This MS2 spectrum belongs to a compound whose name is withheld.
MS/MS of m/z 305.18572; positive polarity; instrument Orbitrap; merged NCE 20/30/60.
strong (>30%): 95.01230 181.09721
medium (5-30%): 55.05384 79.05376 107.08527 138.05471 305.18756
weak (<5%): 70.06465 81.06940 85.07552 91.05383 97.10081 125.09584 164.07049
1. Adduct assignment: [M+H]+
2. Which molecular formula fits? C17H24N2O3
3. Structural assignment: O=C(CCC1CCCC1)N1CCN(C(=O)c2ccco2)CC1
